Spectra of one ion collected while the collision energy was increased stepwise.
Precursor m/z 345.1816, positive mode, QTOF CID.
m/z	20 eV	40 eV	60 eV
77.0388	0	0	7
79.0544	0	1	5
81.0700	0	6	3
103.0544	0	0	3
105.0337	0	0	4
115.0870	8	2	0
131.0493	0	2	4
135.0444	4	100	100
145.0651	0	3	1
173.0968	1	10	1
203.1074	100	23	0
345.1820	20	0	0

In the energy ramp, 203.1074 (C13H15O2+) starts as the base peak and 135.0444 (C8H7O2+) ends as it.
ADDUCT	[M+H]+
FRAGMENTS	203.1074 C13H15O2+; 135.0444 C8H7O2+
FORMULA	C19H24N2O4
SMILES	O=C1NCCCC1NC(=O)C1(c2ccc3c(c2)OCO3)CCCCC1
